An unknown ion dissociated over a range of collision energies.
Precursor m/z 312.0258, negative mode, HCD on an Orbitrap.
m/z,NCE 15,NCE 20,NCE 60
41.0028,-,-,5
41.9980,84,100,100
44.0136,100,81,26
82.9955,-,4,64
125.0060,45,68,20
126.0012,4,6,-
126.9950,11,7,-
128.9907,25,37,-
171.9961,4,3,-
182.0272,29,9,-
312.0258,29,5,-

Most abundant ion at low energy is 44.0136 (CH2NO-); at high energy it is 41.9980 (CNO-).
Question: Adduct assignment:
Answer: [M-H]-
Question: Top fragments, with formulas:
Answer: 182.0272 C8H8NO2S-; 128.9907 C6H3ClF-; 125.0060 C6H5OS-; 82.9955 C4H3S-; 44.0136 CH2NO-; 41.9980 CNO-
Question: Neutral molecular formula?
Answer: C14H13ClFNO2S
Question: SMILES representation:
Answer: c1csc(C(O)CCNC(=O)c2c(F)cccc2Cl)c1
